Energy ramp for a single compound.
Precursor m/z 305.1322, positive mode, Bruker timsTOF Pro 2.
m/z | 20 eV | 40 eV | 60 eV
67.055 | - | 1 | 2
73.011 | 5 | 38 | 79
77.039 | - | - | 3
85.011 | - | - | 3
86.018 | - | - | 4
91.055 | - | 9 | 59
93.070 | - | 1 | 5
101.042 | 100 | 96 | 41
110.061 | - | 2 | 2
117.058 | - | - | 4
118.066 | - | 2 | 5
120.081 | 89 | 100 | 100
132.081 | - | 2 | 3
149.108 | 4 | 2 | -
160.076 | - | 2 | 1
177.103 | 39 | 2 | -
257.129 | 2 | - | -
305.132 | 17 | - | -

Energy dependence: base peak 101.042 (C5H9S+) at low CE -> 120.081 (C8H10N+) at high CE.
Adduct: [M+H]+
Formula: C16H20N2O2S
Smiles: CSC1(C(=O)N2CC(=O)N(C)c3ccccc3C2)CCC1
